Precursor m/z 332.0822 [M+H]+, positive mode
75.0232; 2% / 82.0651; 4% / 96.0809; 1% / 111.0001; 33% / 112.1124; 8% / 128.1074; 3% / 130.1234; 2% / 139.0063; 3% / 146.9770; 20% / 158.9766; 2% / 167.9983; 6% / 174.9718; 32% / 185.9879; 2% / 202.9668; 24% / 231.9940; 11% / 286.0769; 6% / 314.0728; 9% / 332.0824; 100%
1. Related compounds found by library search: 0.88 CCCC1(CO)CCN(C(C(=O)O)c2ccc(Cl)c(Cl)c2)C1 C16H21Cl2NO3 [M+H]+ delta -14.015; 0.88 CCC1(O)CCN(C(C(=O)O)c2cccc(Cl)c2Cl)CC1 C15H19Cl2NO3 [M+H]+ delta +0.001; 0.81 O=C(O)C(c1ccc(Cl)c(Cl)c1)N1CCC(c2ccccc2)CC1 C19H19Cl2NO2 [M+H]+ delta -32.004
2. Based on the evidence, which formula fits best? C15H19Cl2NO3
3. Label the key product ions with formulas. 314.0728 C15H18Cl2NO2+; 286.0769 C14H18Cl2NO+; 202.9668 C8H5Cl2O2+; 174.9718 C7H5Cl2O+; 146.9770 C6H5Cl2+; 112.1124 C7H14N+; 111.0001 C6H4Cl+; 82.0651 C5H8N+
4. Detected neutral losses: H2O (water) to 314.0728, CH2O2 (formic acid (or H2O + CO)) to 286.0769
5. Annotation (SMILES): CCC1(O)CCN(C(C(=O)O)c2ccc(Cl)c(Cl)c2)CC1
6. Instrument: Bruker timsTOF Pro 2
7. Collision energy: stepped 20/40/60 eV
8. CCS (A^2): 177.3
